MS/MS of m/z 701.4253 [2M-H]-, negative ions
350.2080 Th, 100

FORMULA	C18H29N3O4
INSTRUMENT	Bruker timsTOF Pro 2
COLLISION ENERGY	20/40/60 eV combined
CCS	267.4
